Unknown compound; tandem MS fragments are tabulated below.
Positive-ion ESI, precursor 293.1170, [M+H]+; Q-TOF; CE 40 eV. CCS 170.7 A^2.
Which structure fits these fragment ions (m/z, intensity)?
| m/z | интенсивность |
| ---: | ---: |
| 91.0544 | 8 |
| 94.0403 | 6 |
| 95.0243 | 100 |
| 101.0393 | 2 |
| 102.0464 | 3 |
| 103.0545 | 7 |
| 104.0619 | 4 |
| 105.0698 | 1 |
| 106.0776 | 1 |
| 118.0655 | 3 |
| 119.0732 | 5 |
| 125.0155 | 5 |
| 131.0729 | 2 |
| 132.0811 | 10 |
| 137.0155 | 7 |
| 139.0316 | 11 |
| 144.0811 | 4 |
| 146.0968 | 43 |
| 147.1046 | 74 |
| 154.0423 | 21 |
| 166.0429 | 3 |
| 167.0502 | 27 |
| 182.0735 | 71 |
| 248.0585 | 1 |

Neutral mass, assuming [M+H]+: 293.1170 - 1.0073 = 292.1097 Da.
Elemental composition C14H17ClN4O (+2.2 ppm, RDBE 8), picked from 40 formulas within 10 ppm.
Reading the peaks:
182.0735 C10H13ClN+, loss of C4H5N3O
154.0423 C8H9ClN+, loss of C6H9N3O
147.1046 C10H13N+, loss of C4H5ClN3O
146.0968 C10H12N+, loss of C4H6ClN3O
139.0316 C8H8Cl+, loss of C6H10N4O
132.0811 C9H10N+, loss of C5H8ClN3O
103.0545 C8H7+, loss of C6H11ClN4O
95.0243 C4H3N2O+, loss of C10H15ClN2
91.0544 C7H7+, loss of C7H11ClN4O; benzyl/tropylium
Conclusion: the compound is C(C(NC(=O)c1cc[nH]n1)c1ccc(Cl)cc1)N(C)C, formula C14H17ClN4O.
The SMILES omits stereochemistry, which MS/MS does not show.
